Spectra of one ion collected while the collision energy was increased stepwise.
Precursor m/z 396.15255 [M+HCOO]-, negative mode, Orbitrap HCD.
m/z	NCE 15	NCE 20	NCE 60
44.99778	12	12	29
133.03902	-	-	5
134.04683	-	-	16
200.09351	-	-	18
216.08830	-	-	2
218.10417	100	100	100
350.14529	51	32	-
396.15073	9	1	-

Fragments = 350.14529 C15H20N5O5-; 218.10417 C10H12N5O-; 200.09351 C10H10N5-; 134.04683 C5H4N5-
Formula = C15H21N5O5
Smiles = OC1C(O)C(CO)OC1n1cnc2c(NC3CCCC3O)ncnc21
Name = N-2-Hydroxycyclopentyladenosine
